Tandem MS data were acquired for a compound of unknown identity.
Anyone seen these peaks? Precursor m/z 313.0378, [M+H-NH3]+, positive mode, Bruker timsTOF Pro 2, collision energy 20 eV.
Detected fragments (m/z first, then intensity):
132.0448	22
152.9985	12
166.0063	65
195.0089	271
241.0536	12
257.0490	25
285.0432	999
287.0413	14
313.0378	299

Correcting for [M+H-NH3]+, the parent compound comes out at 313.0378 + 16.0193 = 329.0571 Da.
Taking C16H12ClN3O3 from the 82 candidates at 10 ppm (+1.1 ppm error, RDBE 12).
Interpreting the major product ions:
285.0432 C15H10ClN2O2+, loss of carbon monoxide (CO)
166.0063 C8H5ClNO+, loss of C8H5NO2
Annotation: N#Cc1ccccc1OCC(=O)Nc1cccc(Cl)c1C(N)=O, C16H12ClN3O3
